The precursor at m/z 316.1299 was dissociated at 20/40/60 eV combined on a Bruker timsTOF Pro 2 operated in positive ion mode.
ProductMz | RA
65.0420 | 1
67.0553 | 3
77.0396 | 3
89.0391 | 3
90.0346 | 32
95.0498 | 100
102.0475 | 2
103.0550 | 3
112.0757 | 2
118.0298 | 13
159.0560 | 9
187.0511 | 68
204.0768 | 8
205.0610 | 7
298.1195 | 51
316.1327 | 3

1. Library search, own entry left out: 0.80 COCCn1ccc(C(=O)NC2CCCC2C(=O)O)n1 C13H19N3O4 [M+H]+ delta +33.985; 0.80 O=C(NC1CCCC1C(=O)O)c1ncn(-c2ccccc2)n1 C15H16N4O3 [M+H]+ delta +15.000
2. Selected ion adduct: [M+H]+
3. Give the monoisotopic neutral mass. 315.1219
4. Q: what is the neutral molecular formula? C16H17N3O4
5. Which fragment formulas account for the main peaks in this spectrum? 298.1195 C16H16N3O3+, 204.0768 C10H10N3O2+, 187.0511 C10H7N2O2+, 159.0560 C9H7N2O+, 118.0298 C7H4NO+, 95.0498 C6H7O+, 90.0346 C6H4N+, 67.0553 C5H7+
6. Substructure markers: 77.0396 = phenyl
7. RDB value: 10
8. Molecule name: rac-(1R,2S)-2-[4-(5-methyl-1,3,4-oxadiazol-2-yl)benzamido]cyclopentane-1-carboxylic acid
9. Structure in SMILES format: Cc1nnc(-c2ccc(C(=O)NC3CCCC3C(=O)O)cc2)o1
